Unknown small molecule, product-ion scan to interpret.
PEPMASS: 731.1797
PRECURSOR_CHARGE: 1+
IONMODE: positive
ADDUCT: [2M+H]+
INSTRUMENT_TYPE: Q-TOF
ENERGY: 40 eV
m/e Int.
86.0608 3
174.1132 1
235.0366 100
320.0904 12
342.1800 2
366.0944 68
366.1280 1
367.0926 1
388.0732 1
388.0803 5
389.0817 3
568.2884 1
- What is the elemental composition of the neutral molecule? C18H14F3NO4
- Proposed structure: O=C(O)C1CN(C(=O)c2ccc(-c3cc(F)c(F)c(F)c3)cc2)CCO1
